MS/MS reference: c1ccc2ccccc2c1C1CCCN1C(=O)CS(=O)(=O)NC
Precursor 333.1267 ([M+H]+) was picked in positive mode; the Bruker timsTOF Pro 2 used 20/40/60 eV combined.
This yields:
• 70.066 — 76;
• 115.055 — 7;
• 141.071 — 41;
• 152.063 — 9;
• 153.071 — 25;
• 165.071 — 92;
• 166.078 — 89;
• 178.078 — 17;
• 179.083 — 17;
• 181.101 — 100;
• 193.102 — 5;
• 205.064 — 41;
• 205.101 — 6;
• 207.105 — 6;
• 220.113 — 8;
• 221.109 — 7;
• 222.127 — 29;
• 238.123 — 9;
• 302.085 — 55;
• 333.127 — 11
CCS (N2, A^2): 172.3
